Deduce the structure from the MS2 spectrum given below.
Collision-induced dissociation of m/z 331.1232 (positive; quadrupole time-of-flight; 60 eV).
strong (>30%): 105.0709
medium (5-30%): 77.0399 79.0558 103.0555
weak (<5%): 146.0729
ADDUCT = [M+H]+
FORMULA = C16H18N4O2S
SMILES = Cc1ccccc1CS(=O)(=O)NCCNc1ncccc1C#N
